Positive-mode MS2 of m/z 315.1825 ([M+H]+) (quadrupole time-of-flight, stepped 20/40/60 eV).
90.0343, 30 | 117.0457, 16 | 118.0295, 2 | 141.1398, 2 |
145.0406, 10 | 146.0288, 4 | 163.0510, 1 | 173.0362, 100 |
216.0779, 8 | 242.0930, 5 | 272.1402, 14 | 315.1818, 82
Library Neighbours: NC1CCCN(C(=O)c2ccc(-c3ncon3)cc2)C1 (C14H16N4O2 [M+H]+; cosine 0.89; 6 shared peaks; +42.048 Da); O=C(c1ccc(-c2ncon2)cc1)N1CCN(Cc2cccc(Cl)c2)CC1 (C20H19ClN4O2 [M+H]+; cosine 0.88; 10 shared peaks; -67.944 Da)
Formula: C17H22N4O2
Smiles: CC(C)CN1CCN(C(=O)c2ccc(-c3ncon3)cc2)CC1
